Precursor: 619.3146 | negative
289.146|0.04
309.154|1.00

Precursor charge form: [2M-H]-. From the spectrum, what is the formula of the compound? C15H20F2N4O. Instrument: Bruker timsTOF Pro 2. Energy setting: 40 eV. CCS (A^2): 241.1.
